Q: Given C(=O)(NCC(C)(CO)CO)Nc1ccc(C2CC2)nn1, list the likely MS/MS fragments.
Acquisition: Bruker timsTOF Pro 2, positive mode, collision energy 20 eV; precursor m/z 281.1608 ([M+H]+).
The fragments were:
102.092:4[C5H12NO+] 120.102:100[C5H14NO2+] 136.087:17[C7H10N3+] 162.067:62[C8H8N3O+] 281.161:9[C13H21N4O3+]
Ion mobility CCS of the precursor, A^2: 166.3
